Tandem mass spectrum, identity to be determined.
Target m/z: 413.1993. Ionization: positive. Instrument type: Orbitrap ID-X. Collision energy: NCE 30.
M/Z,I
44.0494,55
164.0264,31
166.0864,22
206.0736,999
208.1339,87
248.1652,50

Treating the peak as [M+H]+ leaves a neutral of 413.1993 - 1.0073 = 412.1920 Da.
Searched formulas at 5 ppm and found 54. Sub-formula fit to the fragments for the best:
C19H26F2N4O4 -0.5 ppm, 100%
C24H29ClN2O2 +0.6 ppm, 100%
C17H29ClN8S -1.0 ppm, 100%
Tied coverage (C24H29ClN2O2 / C19H26F2N4O4). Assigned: C24H29ClN2O2 | +0.6 ppm | RDBE 11
Going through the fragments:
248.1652 C15H22NO2+, loss of C9H8ClN
208.1339 C12H18NO2+, loss of C12H12ClN
206.0736 C12H13ClN+, loss of C12H17NO2
164.0264 C9H7ClN+, loss of C15H23NO2
44.0494 C2H6N+, loss of C22H24ClNO2
Cleavage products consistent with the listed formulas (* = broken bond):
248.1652 *C(C)(C)NCCOc1ccccc1OCC1CC1
208.1339 *NCCOc1ccccc1OCC1CC1
206.0736 *C(C)(C)Cc1c[nH]c2ccc(Cl)cc12
164.0264 *Cc1c[nH]c2ccc(Cl)cc12
Best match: c1(CC(C)(C)NCCOc2ccccc2OCC2CC2)c[nH]c2ccc(Cl)cc12 [C24H29ClN2O2]
Class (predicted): Organoheterocyclic compounds > Indoles and derivatives > Indoles
